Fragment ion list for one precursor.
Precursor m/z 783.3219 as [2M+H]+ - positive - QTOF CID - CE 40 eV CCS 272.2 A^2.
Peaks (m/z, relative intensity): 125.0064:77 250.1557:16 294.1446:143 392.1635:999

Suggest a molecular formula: C19H25N3O4S. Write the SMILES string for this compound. CCC(=O)N1CC2OC(=O)N(C3CCN(C(=O)c4ccc(C)s4)CC3)C2C1.
